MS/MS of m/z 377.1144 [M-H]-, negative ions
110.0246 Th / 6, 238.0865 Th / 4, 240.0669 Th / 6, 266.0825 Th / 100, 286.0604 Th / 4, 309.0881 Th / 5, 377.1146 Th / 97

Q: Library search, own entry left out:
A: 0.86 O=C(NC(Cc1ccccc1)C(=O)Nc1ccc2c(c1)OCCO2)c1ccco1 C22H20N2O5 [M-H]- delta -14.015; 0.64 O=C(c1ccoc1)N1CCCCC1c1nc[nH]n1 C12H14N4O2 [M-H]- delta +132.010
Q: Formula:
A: C21H18N2O5
Q: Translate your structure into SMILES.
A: O=C(NC(Cc1ccccc1)C(=O)Nc1ccc2c(c1)OCO2)c1ccco1
Q: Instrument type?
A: Bruker timsTOF Pro 2
Q: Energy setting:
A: 20 eV
Q: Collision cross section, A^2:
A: 191.8
